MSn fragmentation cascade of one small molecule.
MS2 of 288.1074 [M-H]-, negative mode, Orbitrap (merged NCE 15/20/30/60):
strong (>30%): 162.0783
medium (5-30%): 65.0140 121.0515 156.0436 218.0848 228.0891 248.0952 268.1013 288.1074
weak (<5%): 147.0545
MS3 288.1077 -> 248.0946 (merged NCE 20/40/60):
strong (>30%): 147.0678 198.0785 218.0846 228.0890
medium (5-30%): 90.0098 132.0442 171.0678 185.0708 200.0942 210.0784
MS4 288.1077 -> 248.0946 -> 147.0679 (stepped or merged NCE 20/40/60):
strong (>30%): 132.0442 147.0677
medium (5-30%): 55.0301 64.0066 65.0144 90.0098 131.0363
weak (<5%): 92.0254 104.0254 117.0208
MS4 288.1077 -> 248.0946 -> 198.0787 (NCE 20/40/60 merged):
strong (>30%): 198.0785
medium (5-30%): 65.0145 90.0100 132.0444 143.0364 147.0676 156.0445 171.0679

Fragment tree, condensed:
C11H13F3N5O- -(F2H2)-> C11H11FN5O- -(C4H4FNO)-> C7H7N4-
What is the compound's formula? C11H14F3N5O. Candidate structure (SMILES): Cc1nc(NC(CO)CC(F)(F)F)c2cnn(C)c2n1.
